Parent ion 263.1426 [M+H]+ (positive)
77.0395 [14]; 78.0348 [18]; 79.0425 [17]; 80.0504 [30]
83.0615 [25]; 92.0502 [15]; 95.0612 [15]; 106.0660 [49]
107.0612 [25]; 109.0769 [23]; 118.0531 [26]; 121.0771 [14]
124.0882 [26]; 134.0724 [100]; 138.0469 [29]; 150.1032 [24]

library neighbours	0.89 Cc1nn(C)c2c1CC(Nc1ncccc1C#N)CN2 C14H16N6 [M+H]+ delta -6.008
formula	C12H15FN6
fragments	138.0469 C6H5FN3+; 134.0724 C7H8N3+; 124.0882 C6H10N3+; 106.0660 C7H8N+; 80.0504 C5H6N+
smiles	Cc1nn(C)c2c1CC(Nc1cc(F)ncn1)CN2
instrument	Bruker timsTOF Pro 2
collision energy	60 eV
